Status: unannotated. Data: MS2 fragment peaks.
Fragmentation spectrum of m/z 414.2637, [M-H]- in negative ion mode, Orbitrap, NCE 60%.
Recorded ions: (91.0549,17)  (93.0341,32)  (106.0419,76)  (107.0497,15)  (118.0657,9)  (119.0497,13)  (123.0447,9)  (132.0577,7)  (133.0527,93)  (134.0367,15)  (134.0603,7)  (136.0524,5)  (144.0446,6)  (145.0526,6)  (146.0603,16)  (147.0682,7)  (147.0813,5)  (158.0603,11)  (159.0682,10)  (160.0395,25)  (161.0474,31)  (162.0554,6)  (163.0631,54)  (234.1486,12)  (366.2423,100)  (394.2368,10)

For [M-H]- the neutral molecule weighs 414.2637 + 1.0073 = 415.2710.
Tolerance 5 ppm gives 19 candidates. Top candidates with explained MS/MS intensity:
C25H37NO4 -3.1 ppm, 98%
C21H33N7O2 +3.4 ppm, 81%
C18H37N7O2S -4.7 ppm, 92%
Most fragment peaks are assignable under C25H37NO4, so it is kept (-3.1 ppm, RDBE 8).
Fragment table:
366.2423 C24H32NO2-, loss of CH4O2
163.0631 C9H9NO2-, loss of C16H27O2
146.0603 C9H8NO-, loss of C16H28O3
134.0367 C8H6O2-, loss of C17H30NO2
133.0527 C8H7NO-, loss of C17H29O3
107.0497 C7H7O-, loss of C18H29NO3
106.0419 C7H6O-, loss of C18H30NO3
93.0341 C6H5O-, loss of C19H31NO3
91.0549 C7H7-, loss of C18H29NO4
Top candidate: salmeterol, C25H37NO4, SMILES OC(CNCCCCCCOCCCCc1ccccc1)c1ccc(O)c(CO)c1
Which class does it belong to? Benzyl alcohols
